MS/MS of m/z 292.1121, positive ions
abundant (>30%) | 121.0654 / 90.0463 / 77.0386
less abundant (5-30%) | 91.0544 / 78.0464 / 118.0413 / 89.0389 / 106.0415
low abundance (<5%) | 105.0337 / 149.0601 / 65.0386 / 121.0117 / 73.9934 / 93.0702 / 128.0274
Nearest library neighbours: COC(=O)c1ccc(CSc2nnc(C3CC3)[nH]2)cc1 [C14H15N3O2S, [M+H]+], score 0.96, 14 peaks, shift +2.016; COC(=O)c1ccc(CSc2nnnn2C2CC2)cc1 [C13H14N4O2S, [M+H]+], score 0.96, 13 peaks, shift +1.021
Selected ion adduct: [M+H]+
Assigned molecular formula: C14H17N3O2S
Assign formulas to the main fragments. 121.0654 C8H9O+, 90.0463 C7H6+, 77.0386 C6H5+
RDBE: 8
2D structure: COC(=O)c1ccc(CSc2nc(C(C)C)n[nH]2)cc1
Instrument: Bruker timsTOF Pro 2
Energy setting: 60 eV
CCS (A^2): 166.6
